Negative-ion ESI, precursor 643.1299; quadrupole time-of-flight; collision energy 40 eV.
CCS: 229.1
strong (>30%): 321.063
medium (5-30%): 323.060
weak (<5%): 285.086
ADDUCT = [2M-H]-
NEUTRAL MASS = 322.0696
FORMULA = C13H14ClF3N2O2
